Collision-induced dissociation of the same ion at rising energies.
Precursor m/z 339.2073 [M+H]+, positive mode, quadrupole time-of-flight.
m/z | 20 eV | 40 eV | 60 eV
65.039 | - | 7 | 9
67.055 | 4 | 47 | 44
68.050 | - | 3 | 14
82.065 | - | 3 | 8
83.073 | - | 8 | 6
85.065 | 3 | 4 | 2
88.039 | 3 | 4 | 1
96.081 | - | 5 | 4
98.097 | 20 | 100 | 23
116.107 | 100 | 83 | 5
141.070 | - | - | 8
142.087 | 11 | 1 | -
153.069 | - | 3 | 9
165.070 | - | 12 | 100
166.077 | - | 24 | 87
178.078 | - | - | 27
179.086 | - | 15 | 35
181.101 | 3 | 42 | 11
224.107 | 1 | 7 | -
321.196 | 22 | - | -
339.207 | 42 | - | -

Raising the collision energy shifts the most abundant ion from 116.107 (C6H14NO+) to 165.070 (C13H9+).
Fragments: 321.196 C21H25N2O+, 181.101 C14H13+, 179.086 C14H11+, 178.078 C14H10+, 166.077 C13H10+, 165.070 C13H9+, 142.087 C7H12NO2+, 116.107 C6H14NO+
Formula: C21H26N2O2
Smiles: CN(CC1CC(O)C1)C(=O)NCCc1cccc(-c2ccccc2)c1
